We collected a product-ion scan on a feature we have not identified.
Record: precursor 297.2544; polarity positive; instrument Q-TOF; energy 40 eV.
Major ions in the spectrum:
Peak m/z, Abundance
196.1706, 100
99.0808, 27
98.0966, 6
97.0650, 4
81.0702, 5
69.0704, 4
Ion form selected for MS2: [M+H]+. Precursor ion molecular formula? C17H33N2O2+. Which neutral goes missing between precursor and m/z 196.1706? C5H11NO. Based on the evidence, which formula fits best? C17H32N2O2. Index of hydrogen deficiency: 3. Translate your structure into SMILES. CCN(CC)C(=O)C1(NCC2CCOCC2)CCCCC1.
